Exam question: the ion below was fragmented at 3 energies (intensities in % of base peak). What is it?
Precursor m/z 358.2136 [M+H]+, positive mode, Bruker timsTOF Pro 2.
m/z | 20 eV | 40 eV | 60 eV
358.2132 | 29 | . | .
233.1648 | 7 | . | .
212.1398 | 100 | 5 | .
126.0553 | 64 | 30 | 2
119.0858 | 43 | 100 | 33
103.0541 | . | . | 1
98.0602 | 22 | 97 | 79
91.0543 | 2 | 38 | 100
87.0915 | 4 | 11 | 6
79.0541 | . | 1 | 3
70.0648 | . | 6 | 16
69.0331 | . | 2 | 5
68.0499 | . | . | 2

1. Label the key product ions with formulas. 212.1398 C10H18N3O2+, 126.0553 C6H8NO2+, 119.0858 C9H11+, 98.0602 C5H8NO+, 87.0915 C4H11N2+, 70.0648 C4H8N+
2. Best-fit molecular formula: C20H27N3O3
3. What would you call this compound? 1-{2-[4-(2-methyl-2-phenylpropanoyl)piperazin-1-yl]-2-oxoethyl}pyrrolidin-2-one
4. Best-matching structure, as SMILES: CC(C)(C(=O)N1CCN(C(=O)CN2CCCC2=O)CC1)c1ccccc1
